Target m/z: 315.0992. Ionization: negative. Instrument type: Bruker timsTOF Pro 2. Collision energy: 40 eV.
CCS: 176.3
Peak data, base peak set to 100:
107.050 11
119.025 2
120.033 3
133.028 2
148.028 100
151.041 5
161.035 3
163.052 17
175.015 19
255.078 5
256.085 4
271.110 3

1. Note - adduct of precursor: [M-H]-
2. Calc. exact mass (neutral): 316.1059
3. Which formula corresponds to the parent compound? C16H16N2O5
4. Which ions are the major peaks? 256.085 C14H12N2O3-; 255.078 C14H11N2O3-; 175.015 C8H3N2O3-; 163.052 C8H7N2O2-; 161.035 C8H5N2O2-; 151.041 C8H7O3-; 148.028 C7H4N2O2-; 107.050 C7H7O-
5. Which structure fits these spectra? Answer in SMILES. Cn1c(=O)oc2cc(NC(=O)C3CC=CCC3C(=O)O)ccc21
